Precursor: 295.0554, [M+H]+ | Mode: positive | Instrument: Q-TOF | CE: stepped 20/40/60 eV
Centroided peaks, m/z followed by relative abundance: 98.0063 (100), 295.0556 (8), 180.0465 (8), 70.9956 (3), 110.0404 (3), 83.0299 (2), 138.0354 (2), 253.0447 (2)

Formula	C13H11FN2O3S
Smiles	CC(=O)Nc1ccc(F)c(C(=O)OCc2cncs2)c1
